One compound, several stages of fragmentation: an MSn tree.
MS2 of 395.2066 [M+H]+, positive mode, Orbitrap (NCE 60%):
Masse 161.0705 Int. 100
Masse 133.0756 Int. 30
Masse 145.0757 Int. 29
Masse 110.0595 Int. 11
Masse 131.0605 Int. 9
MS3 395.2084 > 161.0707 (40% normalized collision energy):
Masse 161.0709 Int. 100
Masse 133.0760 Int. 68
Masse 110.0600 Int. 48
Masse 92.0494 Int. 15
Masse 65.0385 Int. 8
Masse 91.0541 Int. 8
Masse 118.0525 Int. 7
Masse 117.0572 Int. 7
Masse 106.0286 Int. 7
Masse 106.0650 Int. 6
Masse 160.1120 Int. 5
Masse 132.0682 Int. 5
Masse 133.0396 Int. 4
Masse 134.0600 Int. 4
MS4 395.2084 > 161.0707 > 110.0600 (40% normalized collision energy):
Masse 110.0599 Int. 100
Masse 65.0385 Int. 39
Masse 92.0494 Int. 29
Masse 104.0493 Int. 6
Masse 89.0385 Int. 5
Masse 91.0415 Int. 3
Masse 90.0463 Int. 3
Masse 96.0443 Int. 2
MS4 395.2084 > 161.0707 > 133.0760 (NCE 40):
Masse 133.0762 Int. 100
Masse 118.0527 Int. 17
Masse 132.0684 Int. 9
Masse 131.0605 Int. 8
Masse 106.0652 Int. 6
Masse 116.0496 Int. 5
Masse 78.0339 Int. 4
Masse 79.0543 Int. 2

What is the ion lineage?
C22H27N4O3+ -(C13H18N2O2)-> C9H9N2O+ -(C3HN)-> C6H8NO+
C22H27N4O3+ -(C13H18N2O2)-> C9H9N2O+ -(CO)-> C8H9N2+
Formula: C22H26N4O3
Smiles: Cc1ccc(N2CCCC(NC(=O)c3cccnc3N3CCOCC3)C2=O)cc1
